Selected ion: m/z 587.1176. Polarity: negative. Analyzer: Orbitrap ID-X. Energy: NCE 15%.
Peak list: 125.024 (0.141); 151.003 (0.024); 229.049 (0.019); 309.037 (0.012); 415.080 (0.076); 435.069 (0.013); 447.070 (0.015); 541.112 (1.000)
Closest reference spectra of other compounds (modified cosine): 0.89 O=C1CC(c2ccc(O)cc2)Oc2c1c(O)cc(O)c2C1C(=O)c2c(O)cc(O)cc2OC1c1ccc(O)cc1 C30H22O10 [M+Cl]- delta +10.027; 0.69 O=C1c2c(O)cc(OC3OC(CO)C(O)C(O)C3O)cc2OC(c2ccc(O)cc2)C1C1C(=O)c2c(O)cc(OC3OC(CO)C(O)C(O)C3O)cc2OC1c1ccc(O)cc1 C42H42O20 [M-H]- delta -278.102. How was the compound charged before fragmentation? [M+HCOO]-. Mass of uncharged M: 542.1213. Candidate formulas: C25H28ClFO8S (+3.0 ppm), C30H22O10 (-3.5 ppm), C17H23ClF4N10S2 (+3.8 ppm), C25H24F5N2O2PS (-4.1 ppm); 353 CHNOPSFCl formulas within 5 ppm. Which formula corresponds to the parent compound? C30H22O10. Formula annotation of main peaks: 541.112 C30H21O10-, 415.080 C24H15O7-, 125.024 C6H5O3-. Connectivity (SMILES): O=C1c2c(O)cc(O)cc2OC(c2ccc(O)cc2)C1C1C(=O)c2c(O)cc(O)cc2OC1c1ccc(O)cc1. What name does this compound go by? Chamaejasmine. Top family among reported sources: Thymelaeaceae.
